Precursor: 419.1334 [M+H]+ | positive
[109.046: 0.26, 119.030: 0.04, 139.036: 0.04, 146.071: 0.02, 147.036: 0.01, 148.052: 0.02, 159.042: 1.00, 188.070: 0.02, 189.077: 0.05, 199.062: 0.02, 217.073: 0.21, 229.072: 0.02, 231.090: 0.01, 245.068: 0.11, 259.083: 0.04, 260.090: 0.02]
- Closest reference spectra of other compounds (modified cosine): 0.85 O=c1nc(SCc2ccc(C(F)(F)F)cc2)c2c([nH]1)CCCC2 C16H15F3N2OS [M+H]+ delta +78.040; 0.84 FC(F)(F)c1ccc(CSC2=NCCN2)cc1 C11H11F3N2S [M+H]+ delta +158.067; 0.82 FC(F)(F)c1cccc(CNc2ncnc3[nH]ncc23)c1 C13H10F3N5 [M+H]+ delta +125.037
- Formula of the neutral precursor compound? C20H17F3N4O3
- Rings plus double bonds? 13
- What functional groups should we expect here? methoxy; benzene ring; pyrimidine; trifluoromethyl
- Please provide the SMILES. c12nc(C)nn1c(=O)n(Cc1cccc(C(F)(F)F)c1)c1cc(OC)c(OC)cc12
- Compound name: 8,9-dimethoxy-2-methyl-6-{[3-(trifluoromethyl)phenyl]methyl}-5H,6H-[1,2,4]triazolo[1,5-c]quinazolin-5-one
- Instrument: Bruker timsTOF Pro 2
- Which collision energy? 60 eV
- Collision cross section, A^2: 194.7
